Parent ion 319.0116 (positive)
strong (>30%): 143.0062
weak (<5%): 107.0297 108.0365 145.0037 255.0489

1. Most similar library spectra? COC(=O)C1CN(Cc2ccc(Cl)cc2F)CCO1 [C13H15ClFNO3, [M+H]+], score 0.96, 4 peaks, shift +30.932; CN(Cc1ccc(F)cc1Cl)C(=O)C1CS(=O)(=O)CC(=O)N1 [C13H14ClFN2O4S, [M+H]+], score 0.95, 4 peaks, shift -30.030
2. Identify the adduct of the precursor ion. [M+H]+
3. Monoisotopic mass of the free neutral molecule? 318.0041
4. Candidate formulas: C12H9ClF2N2O2S (+0.6 ppm), C8H7F4N2O5P (+4.6 ppm), C7H9F3N4O3S2 (-7.8 ppm), C13H8ClN4O2P (-9.5 ppm); 91 CHNOPSFCl formulas within 10 ppm
5. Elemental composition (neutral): C12H9ClF2N2O2S
6. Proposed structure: c1cncc(F)c1NS(=O)(=O)Cc1ccc(F)c(Cl)c1
7. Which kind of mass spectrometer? Bruker timsTOF Pro 2
8. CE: 40 eV
9. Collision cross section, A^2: 161.2
